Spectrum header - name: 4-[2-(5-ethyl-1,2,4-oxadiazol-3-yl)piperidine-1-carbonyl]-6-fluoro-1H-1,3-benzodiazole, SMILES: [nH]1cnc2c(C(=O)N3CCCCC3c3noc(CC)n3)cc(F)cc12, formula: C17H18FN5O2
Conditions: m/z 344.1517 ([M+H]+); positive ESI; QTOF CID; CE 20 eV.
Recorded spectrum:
strong (>30%): 163.031 [C8H4FN2O+] 246.104 [C13H13FN3O+] 344.153 [C17H19FN5O2+]
weak (<5%): 181.041 270.116 [C14H13FN5+]
